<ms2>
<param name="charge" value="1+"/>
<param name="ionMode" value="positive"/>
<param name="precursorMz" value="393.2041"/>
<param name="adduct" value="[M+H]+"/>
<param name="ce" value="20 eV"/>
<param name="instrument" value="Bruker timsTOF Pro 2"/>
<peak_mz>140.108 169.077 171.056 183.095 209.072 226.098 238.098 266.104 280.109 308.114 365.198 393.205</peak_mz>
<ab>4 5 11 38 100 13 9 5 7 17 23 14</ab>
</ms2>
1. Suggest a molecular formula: C21H24N6O2
2. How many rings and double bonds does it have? 13
3. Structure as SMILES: Cc1c(C(=O)NCCC(=O)NC2CCCC2)nnn1-c1cccc2ncccc12
4. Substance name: N-cyclopentyl-3-{[5-methyl-1-(quinolin-5-yl)-1H-1,2,3-triazol-4-yl]formamido}propanamide
